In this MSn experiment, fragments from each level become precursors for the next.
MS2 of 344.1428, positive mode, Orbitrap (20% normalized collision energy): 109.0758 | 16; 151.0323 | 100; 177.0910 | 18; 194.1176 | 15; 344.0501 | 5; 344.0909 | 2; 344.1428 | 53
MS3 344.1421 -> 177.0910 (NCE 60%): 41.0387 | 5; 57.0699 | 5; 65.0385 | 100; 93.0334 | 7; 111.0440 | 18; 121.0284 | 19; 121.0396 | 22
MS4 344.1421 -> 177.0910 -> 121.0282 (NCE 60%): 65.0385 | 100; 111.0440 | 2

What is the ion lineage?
C18H22N3O2S+ -(C7H9N3S)-> C11H13O2+ -(C4H8)-> C7H5O2+
Adduct: [M+H]+
Formula: C18H21N3O2S
Smiles: CC(C)COc1ccc(C(=O)NC(=S)NCc2cccnc2)cc1
